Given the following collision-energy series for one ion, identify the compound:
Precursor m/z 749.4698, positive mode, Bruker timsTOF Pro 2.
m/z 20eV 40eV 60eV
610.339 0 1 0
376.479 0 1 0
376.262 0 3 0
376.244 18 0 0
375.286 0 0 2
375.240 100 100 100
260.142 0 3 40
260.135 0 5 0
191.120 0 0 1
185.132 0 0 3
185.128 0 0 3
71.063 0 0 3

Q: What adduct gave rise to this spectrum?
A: [2M+H]+
Q: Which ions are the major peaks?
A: 375.240 C20H31N4O3+
Q: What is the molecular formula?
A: C20H30N4O3
Q: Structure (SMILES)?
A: CC1(C)COCCN1CCNC(=O)N1CC2CC(C1)c1cccc(=O)n1C2
